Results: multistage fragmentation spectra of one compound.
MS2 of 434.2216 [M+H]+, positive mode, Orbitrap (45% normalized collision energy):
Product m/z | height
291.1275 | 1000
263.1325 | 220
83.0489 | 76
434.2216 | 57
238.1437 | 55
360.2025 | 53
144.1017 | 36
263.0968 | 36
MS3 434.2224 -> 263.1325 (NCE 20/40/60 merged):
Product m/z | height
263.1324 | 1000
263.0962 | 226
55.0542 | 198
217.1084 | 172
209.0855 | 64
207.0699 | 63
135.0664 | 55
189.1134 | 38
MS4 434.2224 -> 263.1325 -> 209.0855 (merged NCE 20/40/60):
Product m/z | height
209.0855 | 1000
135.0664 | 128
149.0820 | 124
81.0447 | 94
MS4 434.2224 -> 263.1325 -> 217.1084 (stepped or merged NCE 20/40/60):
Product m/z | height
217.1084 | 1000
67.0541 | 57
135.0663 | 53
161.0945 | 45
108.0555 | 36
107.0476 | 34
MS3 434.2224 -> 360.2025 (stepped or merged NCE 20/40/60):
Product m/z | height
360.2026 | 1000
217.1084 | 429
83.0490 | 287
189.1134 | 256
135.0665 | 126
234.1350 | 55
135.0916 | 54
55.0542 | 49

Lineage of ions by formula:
C21H32N5O3S+ -(C8H13NO3)-> C13H19N4S+ -(C4H6)-> C9H13N4S+
C21H32N5O3S+ -(C3H6S)-> C18H26N5O3+
formula	C21H31N5O3S
class	Organoheterocyclic compounds > Azaspirodecane derivatives
smiles	O=C(C1CCN(c2cnc(N3CCSCC3)nc2)CC1)N1CCC2(CC1)OCCO2
name	8-{1-[2-(THIOMORPHOLIN-4-YL)PYRIMIDIN-5-YL]PIPERIDINE-4-CARBONYL}-1,4-DIOXA-8-AZASPIRO[4.5]DECANE
